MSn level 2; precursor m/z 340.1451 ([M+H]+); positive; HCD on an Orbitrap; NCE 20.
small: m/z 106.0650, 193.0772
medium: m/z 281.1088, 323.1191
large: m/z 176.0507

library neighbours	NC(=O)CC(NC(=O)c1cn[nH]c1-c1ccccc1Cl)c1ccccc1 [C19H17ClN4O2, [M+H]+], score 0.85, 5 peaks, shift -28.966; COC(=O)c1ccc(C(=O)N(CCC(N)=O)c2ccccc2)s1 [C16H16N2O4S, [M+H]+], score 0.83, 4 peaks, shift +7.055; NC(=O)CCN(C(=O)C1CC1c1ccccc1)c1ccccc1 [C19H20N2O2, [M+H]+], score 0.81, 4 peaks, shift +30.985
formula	C19H18FN3O2
precursor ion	C19H19FN3O2+
neutral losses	H3N (ammonia) to 323.1191
smiles	Cn1cc(C(=O)NC(CC(N)=O)c2ccccc2)c2cc(F)ccc21
